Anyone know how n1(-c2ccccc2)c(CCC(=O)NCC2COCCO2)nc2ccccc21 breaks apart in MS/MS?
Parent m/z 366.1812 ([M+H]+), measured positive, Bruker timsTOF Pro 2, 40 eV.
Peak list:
<pre>
<207.0922, 266>
<221.1082, 69>
<249.1030, 1000>
</pre>
CCS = 196.1
